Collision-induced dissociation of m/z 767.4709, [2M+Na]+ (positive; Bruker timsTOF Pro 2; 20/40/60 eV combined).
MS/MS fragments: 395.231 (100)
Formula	C22H32N2O3
Precursor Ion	C44H64N4NaO6+
Fragments	395.231 C22H32N2NaO3+
